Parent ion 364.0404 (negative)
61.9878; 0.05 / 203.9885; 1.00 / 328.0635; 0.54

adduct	[M+Cl]-
candidate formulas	C12H16ClN5O2S (-1.0 ppm), C8H14F3N7S2 (+1.8 ppm), C11H20ClNO6S (+3.1 ppm), C15H9F2N5O2 (-4.4 ppm); 39 CHNOPSFCl formulas within 5 ppm
formula	C12H16ClN5O2S
fragments	328.0635 C12H15ClN5O2S-
smiles	Cc1cc(S(=O)(=O)NCc2nc(N(C)C)n[nH]2)ccc1Cl
instrument	Orbitrap ID-X
collision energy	20% (normalized)
